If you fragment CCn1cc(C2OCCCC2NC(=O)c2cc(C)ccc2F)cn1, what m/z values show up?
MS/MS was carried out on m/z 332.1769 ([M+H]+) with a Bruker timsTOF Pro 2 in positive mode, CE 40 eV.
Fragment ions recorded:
• 81.045	10
• 97.077	9
• 109.045	12
• 109.077	73
• 123.092	20
• 137.040	100
• 151.087	36
• 179.119	87
Collision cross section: 180.3
